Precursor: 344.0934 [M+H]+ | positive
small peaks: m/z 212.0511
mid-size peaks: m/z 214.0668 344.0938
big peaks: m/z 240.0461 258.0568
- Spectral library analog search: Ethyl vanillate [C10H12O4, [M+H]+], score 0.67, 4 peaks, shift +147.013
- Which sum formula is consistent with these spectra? C18H14FNO5
- What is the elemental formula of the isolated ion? C18H15FNO5+
- SMILES: O=C(O)CC(C)OC(=O)c1ccc2noc(-c3ccc(F)cc3)c2c1
- Instrument: Bruker timsTOF Pro 2
- Collision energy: 20 eV
- Collision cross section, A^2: 179.3
